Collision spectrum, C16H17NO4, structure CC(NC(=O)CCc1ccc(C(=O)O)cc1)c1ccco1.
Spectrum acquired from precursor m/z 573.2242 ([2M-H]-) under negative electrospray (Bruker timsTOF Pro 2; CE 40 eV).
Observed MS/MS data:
110.0598:14 148.0750:3 242.1205:7 286.1095:100
Collision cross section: 233.8
